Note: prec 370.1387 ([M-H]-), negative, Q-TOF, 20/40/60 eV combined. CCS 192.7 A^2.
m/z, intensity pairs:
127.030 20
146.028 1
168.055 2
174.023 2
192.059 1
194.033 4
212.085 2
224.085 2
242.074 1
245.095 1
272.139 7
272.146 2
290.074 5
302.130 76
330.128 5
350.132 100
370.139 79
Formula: C17H20F3N3O3
Fragments: 350.132 C17H18F2N3O3-; 330.128 C17H17FN3O3-; 302.130 C16H17FN3O2-; 272.139 C15H18N3O2-; 127.030 C8H3N2-
Rdbe: 8
Groups: amide, alcohol, benzene ring, pyrrolidine, imidazole, trifluoromethyl
Smiles: O=c1[nH]c2cc(C(=O)N3CCCC3C(C)(C)O)ccc2n1CC(F)(F)F
